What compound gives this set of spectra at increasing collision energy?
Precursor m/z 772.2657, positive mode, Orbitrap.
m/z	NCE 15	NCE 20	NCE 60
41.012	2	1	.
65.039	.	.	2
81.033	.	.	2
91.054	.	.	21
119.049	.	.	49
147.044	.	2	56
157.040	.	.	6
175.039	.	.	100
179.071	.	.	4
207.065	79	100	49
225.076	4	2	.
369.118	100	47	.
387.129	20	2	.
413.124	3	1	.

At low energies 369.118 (C17H21O9+) dominates the spectrum; 175.039 (C10H7O3+) does so at high energies.
ADDUCT	[M+NH4]+
FRAGMENTS	387.129 C17H23O10+; 369.118 C17H21O9+; 207.065 C11H11O4+; 175.039 C10H7O3+; 147.044 C9H7O2+; 119.049 C8H7O+; 91.054 C7H7+
FORMULA	C34H42O19
SMILES	COc1cc(C=CC(=O)OCC2OC(OC3(CO)OC(CO)C(O)C3OC(=O)C=Cc3cc(OC)c(O)c(OC)c3)C(O)C(O)C2O)cc(OC)c1O
NAME	3',6-Disinapoylsucrose
REPORTED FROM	Polygala tenuifolia, Raphanus sativus and 4 more
